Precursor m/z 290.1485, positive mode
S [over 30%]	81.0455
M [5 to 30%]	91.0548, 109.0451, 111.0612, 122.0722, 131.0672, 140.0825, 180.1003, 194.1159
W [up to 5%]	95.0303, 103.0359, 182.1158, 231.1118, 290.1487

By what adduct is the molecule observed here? [M+H]+
Which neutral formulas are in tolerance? C9H20N7O2P (-1.3 ppm), C13H18F3N3O (+3.6 ppm), C13H21F2N3S (-4.2 ppm), C11H15N9O (+4.4 ppm), C7H21ClFN7O2 (-5.9 ppm); 20 CHNOPSFCl formulas within 10 ppm
Top-ranked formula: C13H18F3N3O
Proposed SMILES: C(F)(F)(F)C1CCCCC1N(C)C(=O)Cn1cccn1
Q: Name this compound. N-methyl-2-(1H-pyrazol-1-yl)-N-[(1S,2R)-2-(trifluoromethyl)cyclohexyl]acetamide
MS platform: Bruker timsTOF Pro 2
Which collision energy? 40 eV
CCS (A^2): 160.4
